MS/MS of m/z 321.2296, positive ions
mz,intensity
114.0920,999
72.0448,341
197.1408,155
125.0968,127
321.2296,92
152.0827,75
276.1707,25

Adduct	[M+H]+
Candidate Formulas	C10H28N10S (+1.3 ppm), C17H28N4O2 (+3.4 ppm), C14H32N4O2S (-7.1 ppm), C16H32O6 (+7.6 ppm), C10H25FN10O (+8.2 ppm); 12 CHNOPSFCl formulas within 10 ppm
Formula	C17H28N4O2
Fragments	197.1408 C9H17N4O+; 114.0920 C6H12NO+; 72.0448 C3H6NO+
Smiles	CN(C)C(=O)CCCn1ccc(NC(=O)C2C(C)(C)C2(C)C)n1
Instrument	Bruker timsTOF Pro 2
Collision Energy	stepped 20/40/60 eV
Ccs	184.1
